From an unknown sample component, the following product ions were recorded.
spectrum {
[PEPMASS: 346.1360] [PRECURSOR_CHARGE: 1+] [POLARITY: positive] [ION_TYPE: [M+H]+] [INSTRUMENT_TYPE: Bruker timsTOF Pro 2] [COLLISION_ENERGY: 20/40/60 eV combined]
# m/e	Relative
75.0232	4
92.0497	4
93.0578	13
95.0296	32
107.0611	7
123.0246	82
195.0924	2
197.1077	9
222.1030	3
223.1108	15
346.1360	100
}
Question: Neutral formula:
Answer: C21H16FN3O
Question: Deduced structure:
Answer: c1ccccc1-c1nc2c(C)cccn2c1NC(=O)c1ccc(F)cc1
